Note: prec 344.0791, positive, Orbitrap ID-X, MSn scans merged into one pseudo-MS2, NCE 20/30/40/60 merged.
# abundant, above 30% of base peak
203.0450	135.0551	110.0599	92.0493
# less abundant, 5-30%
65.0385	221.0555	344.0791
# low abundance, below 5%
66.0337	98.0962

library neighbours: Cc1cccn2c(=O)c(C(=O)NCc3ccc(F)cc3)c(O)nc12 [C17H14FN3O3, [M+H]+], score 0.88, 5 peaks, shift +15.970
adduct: [M+H]+
candidate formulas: C17H14ClN3O3 (-1.6 ppm), C12H23Cl2N3S2 (+2.3 ppm), C11H17F3N3O2PS (-3.8 ppm), C10H10F5N5O3 (+4.2 ppm), C16H11F2N5S (+4.4 ppm); 45 CHNOPSFCl formulas within 5 ppm
formula: C17H14ClN3O3
smiles: Cc1ccn2c(=O)c(C(=O)NCc3ccccc3Cl)c(O)nc2c1
